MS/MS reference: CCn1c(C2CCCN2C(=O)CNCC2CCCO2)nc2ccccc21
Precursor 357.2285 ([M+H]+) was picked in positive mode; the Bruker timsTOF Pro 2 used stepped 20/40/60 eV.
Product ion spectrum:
70.0661 / 3, 114.0921 / 9, 119.0611 / 10, 132.0686 / 2, 147.0925 / 66, 156.0688 / 3, 159.0926 / 3, 169.0768 / 3, 171.0923 / 4, 184.0998 / 2,
199.1236 / 24, 216.1500 / 35, 256.1452 / 20, 357.2286 / 100
Collision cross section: 180.8
